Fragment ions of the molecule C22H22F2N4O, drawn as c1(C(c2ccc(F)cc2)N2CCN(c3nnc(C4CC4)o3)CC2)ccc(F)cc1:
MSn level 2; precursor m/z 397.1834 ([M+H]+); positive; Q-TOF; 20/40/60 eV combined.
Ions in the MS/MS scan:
183.0614; 36,
201.0517; 10 (C13H7F2+),
203.0677; 100 (C13H9F2+)
Collision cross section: 203.3
